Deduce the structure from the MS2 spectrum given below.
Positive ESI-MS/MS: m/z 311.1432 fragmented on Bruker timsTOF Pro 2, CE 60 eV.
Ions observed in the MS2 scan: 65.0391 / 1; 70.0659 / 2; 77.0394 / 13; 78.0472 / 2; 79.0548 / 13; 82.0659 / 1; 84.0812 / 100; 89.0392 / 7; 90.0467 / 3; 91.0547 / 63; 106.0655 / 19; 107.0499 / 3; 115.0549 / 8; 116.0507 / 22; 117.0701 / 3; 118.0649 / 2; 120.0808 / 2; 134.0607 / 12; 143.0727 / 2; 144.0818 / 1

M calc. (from [M+H]+): 311.1432 - 1.0073 = 310.1359 Da
36 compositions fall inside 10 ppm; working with C15H22N2O3S (+2.6 ppm; RDBE 6).
Fragments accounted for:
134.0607 C8H8NO+, loss of C7H15NO2S
116.0507 C8H6N+, loss of C7H17NO3S
106.0655 C7H8N+, loss of C8H15NO3S
91.0547 C7H7+, loss of C8H16N2O3S; benzyl/tropylium
90.0467 C7H6+, loss of C8H17N2O3S
89.0392 C7H5+, loss of C8H18N2O3S
84.0812 C5H10N+, loss of C10H13NO3S; tetrahydropyridinium (piperidine type)
79.0548 C6H7+, loss of C9H16N2O3S
77.0394 C6H5+, loss of C9H18N2O3S; phenyl
Substructures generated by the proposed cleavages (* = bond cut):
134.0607 *C(=O)NCc1cccc(*)c1
106.0655 *NCc1cccc(*)c1
91.0547 *Cc1cccc(*)c1
90.0467 *Cc1cccc(*)c1
Spectrum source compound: CCC(=O)NCc1cccc(S(=O)(=O)N2CCCCC2)c1, C15H22N2O3S.
